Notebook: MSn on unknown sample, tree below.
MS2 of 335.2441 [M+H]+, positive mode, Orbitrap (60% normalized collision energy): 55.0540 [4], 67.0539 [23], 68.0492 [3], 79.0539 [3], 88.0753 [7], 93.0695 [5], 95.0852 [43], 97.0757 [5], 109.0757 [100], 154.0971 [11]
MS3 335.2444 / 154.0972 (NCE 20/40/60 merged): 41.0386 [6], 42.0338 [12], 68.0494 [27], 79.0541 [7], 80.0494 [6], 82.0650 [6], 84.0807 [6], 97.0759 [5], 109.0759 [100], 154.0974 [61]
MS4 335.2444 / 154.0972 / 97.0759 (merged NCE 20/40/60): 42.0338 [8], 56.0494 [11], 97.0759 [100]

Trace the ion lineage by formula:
C18H31N4O2+, minus C11H19NO gives C7H12N3O+, minus C2H3NO gives C5H9N2+
FORMULA	C18H30N4O2
SMILES	Cc1cc(C)n(CC(=O)NCC2(N3CCOCC3)CCCCC2)n1
